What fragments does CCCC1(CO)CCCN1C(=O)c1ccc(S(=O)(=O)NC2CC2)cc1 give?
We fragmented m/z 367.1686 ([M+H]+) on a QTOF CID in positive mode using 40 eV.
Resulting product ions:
(224.0380, 100) C10H10NO3S+
(160.0766, 23) C10H10NO+
(104.0265, 11) C7H4O+
(109.1018, 6) C8H13+
(115.0548, 5)
(121.0293, 5) C7H5O2+
(145.0531, 4) C9H7NO+
Ion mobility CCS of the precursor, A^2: 194.2
